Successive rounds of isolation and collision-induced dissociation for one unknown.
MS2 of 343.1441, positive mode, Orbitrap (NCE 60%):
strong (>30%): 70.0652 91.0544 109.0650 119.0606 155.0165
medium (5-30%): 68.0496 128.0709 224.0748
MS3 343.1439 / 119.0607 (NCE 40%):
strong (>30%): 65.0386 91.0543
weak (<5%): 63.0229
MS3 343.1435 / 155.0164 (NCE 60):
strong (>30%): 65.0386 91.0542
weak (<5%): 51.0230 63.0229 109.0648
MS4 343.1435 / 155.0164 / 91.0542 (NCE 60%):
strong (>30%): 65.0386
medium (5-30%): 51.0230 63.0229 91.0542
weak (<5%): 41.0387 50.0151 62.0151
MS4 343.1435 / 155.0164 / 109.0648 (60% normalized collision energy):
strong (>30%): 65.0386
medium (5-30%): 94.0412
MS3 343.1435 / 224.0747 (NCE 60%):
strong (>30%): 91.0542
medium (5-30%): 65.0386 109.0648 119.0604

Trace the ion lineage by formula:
C14H23N4O4S+, minus C7H16N2O4S gives C7H7N2+
C14H23N4O4S+, minus C7H16N4O2 gives C7H7O2S+, minus O2S gives C7H7+
C14H23N4O4S+, minus C3H9N3O2 gives C11H14NO2S+
{"adduct": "[M+H]+", "formula": "C14H22N4O4S", "class": "Amino acids, peptides, and analogues", "smiles": "COC(=O)C(CCCN=C(N)N)NS(=O)(=O)c1ccc(C)cc1", "name": "Tame"}
